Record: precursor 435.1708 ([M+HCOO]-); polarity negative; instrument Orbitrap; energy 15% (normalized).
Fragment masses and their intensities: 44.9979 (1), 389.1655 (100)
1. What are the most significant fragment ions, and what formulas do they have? 389.1655 C19H25N4O3S-
2. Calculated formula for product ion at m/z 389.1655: C19H25N4O3S-
3. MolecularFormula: C19H26N4O3S
4. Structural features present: amide, sulfonamide, benzene ring, piperidine, pyrazole
5. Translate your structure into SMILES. CCNS(=O)(=O)c1ccc(C)c(C(=O)N2CCCCC2c2ccnn2C)c1
